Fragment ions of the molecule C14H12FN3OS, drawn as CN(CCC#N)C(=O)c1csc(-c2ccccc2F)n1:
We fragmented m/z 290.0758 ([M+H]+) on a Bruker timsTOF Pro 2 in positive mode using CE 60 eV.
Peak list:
+, below 5%: 102.0346 / 114.0350 / 127.0013 / 158.0044 / 158.0087 / 177.0049 [C9H4FNS+] | ++, 5-30%: 84.9748 / 95.0297 [C6H4F+] / 139.0007 / 146.0409 / 151.0024 / 206.0071 [C10H5FNOS+] | +++, above 30% of base peak: 107.0297 / 134.0410 / 178.0132 [C9H5FNS+]
